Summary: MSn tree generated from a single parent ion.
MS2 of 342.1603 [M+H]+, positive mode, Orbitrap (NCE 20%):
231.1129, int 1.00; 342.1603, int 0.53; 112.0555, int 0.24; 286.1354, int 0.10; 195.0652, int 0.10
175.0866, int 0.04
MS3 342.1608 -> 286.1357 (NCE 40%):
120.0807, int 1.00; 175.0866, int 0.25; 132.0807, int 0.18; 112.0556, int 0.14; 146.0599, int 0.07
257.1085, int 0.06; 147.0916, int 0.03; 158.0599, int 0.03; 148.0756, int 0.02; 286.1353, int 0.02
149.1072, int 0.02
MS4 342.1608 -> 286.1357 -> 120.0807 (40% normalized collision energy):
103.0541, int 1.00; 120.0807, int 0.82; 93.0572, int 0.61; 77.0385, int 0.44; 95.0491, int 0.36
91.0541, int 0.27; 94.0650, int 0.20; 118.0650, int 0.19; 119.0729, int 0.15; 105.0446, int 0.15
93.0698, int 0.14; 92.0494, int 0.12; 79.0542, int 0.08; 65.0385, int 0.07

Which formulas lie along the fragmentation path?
C19H21FN3O2+ -(C3H4O)-> C16H17FN3O+ -(C8H7FN2O)-> C8H10N+
Question: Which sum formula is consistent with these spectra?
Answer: C19H20FN3O2
Question: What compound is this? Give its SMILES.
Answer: CCC(=O)N1CCc2ccc(NC(=O)Nc3ccccc3F)cc2C1
